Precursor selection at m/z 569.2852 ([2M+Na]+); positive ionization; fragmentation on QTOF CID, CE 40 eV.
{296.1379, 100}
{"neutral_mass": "273.1477", "formula": "C15H19N3O2", "fragments": "296.1379 C15H19N3NaO2+"}
